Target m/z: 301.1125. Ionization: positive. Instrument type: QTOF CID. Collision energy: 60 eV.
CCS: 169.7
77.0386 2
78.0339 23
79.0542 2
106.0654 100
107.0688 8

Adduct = [M+H]+
Neutral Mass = 300.1045
Formula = C15H16N4OS
Fragments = 106.0654 C7H8N+; 78.0339 C5H4N+
Smiles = CC(c1ccccn1)N(C)Cc1nnc(-c2cccs2)o1
